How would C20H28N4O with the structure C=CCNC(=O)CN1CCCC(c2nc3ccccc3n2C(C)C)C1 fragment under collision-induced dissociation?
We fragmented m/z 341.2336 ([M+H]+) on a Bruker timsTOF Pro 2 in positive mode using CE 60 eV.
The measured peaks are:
145.0766:100 171.0925:21 173.1081:10 132.0687:7 214.1347:6 187.1236:6 185.1078:5 96.0816:5 131.0615:4 169.0769:4 92.0502:4 156.0686:3 119.0610:3 198.1039:3 170.0835:3 183.0921:3 186.1053:3 213.1311:3
